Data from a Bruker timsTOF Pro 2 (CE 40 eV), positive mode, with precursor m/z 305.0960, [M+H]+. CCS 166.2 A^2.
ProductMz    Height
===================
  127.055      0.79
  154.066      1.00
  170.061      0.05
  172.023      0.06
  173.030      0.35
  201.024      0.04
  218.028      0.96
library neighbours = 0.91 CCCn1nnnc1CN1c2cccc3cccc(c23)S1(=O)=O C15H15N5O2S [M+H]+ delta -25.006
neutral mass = 304.0882
candidate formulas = C10H19F3N2OS2 (-1.2 ppm), C9H15F3N2O6 (+1.7 ppm), C15H16N2O3S (+1.8 ppm); 59 CHNOPSFCl formulas within 10 ppm
formula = C15H16N2O3S
precursor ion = C15H17N2O3S+
smiles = CC(C)NC(=O)CN1c2cccc3cccc(c23)S1(=O)=O
